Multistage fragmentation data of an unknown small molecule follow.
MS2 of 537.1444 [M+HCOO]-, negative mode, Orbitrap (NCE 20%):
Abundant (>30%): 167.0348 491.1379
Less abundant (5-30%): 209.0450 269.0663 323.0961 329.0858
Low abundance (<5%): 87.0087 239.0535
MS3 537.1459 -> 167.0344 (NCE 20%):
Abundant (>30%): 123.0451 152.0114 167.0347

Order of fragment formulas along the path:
C21H29O16- -(C13H22O12)-> C8H7O4-
{"formula": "C20H28O14", "class": "Hydrolyzable tannins", "smiles": "c1(O)ccc(C(=O)OCC2OC(OC3(CO)OC(CO)C(O)C3O)C(O)C(O)C2O)cc1OC", "name": "6-O-Vanilloylsucrose"}
